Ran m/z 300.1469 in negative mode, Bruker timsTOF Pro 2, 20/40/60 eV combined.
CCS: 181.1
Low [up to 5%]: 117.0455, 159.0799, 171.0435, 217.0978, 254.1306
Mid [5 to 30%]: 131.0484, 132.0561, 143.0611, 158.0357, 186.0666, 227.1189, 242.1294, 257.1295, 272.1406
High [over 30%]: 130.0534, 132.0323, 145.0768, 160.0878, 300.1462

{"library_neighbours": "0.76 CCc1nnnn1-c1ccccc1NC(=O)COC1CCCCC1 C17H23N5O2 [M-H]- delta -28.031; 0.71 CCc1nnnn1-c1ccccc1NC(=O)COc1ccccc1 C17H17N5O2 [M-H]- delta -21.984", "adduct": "[M-H]-", "neutral_mass": "301.1539", "candidate_formulas": "C15H19N5O2 (+1.0 ppm), C12H20FN5O3 (-2.8 ppm), C7H24ClN9S (-7.4 ppm), C11H25ClFN3O3 (-8.9 ppm); 23 CHNOPSFCl formulas within 10 ppm", "formula": "C15H19N5O2", "fragments": "131.0484 C9H7O-", "smiles": "CCc1nnnn1-c1ccccc1NC(=O)C1CCCOC1", "name": "N-[2-(5-ethyl-1H-1,2,3,4-tetrazol-1-yl)phenyl]oxane-3-carboxamide"}
